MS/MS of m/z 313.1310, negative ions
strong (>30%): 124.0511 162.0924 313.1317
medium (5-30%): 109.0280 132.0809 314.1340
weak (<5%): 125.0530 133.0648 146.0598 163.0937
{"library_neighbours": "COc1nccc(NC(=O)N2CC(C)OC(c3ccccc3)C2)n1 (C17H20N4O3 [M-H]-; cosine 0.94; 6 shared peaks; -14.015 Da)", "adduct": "[M-H]-", "formula": "C16H18N4O3", "rdbe": "10", "smiles": "COc1cc(NC(=O)N2CCOC(c3ccccc3)C2)ncn1", "instrument": "Bruker timsTOF Pro 2", "collision_energy": "20 eV", "ccs": "261.2"}
